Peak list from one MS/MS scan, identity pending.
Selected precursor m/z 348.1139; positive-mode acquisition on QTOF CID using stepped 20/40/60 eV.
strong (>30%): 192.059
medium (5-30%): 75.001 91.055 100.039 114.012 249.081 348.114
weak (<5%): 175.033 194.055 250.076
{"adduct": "[M+H]+", "precursor_ion": "C15H18N5O3S+", "fragments": "249.081 C11H13N4OS+; 192.059 C9H10N3S+; 114.012 C3H4N3S+; 100.039 C4H6NO2+; 91.055 C7H7+", "formula": "C15H17N5O3S", "groups": "amide; benzene ring", "smiles": "CC(=O)NCC(=O)NCC(=O)Nc1nnc(Cc2ccccc2)s1"}
